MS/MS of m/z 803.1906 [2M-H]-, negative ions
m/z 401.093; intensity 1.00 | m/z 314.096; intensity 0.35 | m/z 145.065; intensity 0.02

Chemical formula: C18H18N4O5S. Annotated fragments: 401.093 C18H17N4O5S-. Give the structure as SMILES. Cc1ccc(S(=O)(=O)Nc2cccc(-n3cn[nH]c3=O)c2C)c(C)c1C(=O)O. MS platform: Bruker timsTOF Pro 2. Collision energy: 40 eV. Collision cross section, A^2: 272.6.
